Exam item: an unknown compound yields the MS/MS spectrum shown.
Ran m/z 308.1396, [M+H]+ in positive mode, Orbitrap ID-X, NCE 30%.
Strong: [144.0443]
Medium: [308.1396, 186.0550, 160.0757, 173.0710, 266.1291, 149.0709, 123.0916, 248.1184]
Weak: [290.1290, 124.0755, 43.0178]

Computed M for [M+H]+: 308.1396 - 1.0073 = 307.1323
The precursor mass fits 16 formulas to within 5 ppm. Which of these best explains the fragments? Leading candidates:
C18H17N3O2 +0.8 ppm, 100%
C8H15F2N9O2 +2.1 ppm, 100%
C15H18FN3O3 -2.9 ppm, 97%
Result: C18H17N3O2 (+0.8 ppm, RDBE 12). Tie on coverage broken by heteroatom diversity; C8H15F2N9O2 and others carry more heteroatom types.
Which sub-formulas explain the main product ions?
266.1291 C16H16N3O+, loss of C2H2O
186.0550 C11H8NO2+, loss of C7H10N2
173.0710 C10H9N2O+, loss of C8H9NO
160.0757 C10H10NO+, loss of C8H8N2O
144.0443 C9H6NO+, loss of C9H12N2O
Taken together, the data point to N-(4,6-dimethylpyridin-2-yl)-5-methyl-3-phenyl-1,2-oxazole-4-carboxamide (C18H17N3O2; Cc1cc(C)nc(NC(=O)c2c(-c3ccccc3)noc2C)c1).
